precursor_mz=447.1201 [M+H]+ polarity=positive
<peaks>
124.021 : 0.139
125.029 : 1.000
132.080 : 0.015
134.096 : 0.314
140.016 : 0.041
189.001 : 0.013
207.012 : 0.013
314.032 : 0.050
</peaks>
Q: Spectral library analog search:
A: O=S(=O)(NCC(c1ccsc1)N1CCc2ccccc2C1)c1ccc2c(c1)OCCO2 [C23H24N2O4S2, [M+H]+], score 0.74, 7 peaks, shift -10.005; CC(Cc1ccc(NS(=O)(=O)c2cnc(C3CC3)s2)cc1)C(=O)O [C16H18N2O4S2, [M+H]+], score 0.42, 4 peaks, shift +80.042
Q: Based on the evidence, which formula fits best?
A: C22H23FN2O3S2
Q: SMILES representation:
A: COc1ccc(F)cc1S(=O)(=O)NCC(c1cccs1)N1CCc2ccccc2C1
Q: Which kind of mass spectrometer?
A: Orbitrap ID-X
Q: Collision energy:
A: NCE 30
